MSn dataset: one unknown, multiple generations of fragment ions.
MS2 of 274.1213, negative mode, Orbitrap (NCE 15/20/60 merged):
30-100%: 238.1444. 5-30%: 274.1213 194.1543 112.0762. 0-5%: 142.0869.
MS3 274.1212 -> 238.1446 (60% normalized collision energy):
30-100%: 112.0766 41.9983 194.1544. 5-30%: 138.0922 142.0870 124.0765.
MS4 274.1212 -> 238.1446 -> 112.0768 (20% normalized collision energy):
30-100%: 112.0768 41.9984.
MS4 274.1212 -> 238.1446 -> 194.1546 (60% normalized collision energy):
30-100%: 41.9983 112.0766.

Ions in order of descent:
C13H21ClNO3- -(ClH)-> C13H20NO3- -(C7H10O2)-> C6H10NO-
C13H21ClNO3- -(ClH)-> C13H20NO3- -(CO2)-> C12H20NO-
Determine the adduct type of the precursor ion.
[M+Cl]-
Candidate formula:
C13H21NO3
Which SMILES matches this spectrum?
O=C(O)C1CCC(NC(=O)C2CCCC2)CC1
